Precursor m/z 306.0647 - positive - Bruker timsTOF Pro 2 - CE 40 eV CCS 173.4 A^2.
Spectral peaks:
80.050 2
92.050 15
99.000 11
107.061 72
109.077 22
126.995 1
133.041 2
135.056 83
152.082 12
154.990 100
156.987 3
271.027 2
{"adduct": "[M+H]+", "precursor_ion": "C14H13ClN3O3+", "fragments": "154.990 C7H4ClO2+, 135.056 C7H7N2O+, 109.077 C6H9N2+, 107.061 C6H7N2+, 92.050 C6H6N+", "formula": "C14H12ClN3O3", "smiles": "NC(=O)Nc1ccc(NC(=O)c2c(O)cccc2Cl)cc1"}
